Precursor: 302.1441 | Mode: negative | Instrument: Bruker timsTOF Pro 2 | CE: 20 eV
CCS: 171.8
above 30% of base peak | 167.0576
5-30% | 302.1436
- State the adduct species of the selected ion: [M-H]-
- Neutral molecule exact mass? 303.1507
- What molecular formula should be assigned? C12H19F2N5O2
- Connectivity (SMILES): COCc1nnc(CNC(=O)N2CCC(F)(F)C(C)C2)[nH]1
